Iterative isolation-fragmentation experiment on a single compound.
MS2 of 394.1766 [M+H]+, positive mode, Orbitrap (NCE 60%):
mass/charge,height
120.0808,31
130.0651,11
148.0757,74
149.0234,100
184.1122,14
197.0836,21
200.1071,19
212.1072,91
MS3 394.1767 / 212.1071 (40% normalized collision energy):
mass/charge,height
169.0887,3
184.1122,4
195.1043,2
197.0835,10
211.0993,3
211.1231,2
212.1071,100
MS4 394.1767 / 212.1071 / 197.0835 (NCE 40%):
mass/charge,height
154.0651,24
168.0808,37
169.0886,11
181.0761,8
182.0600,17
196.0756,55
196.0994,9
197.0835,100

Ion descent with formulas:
C22H24N3O4+, minus C8H10N2O3 gives C14H14NO+, minus CH3 gives C13H11NO+
{"formula": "C22H23N3O4", "class": "Organoheterocyclic compounds > Piperidines > N-acylpiperidines", "smiles": "Cc1ccc2c(c1)C(=O)NC1(CCN(C(=O)c3ccc4c(c3)OCO4)CC1)N2C"}
